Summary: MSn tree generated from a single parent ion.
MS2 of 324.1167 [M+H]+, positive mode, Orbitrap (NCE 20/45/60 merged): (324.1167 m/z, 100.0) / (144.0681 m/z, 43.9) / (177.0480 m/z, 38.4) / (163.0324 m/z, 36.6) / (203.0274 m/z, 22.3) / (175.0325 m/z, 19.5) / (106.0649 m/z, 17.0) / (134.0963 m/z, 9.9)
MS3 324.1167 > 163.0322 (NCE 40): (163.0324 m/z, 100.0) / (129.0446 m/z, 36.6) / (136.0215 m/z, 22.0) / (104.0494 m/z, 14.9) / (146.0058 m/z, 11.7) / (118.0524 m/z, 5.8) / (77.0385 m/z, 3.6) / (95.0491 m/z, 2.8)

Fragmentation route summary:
C18H18N3OS+ -(C10H11NO)-> C8H7N2S+
- Neutral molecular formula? C18H17N3OS
- Structure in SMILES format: c1cc(NC(=O)CSc2ncnc3ccccc23)ccc1CC
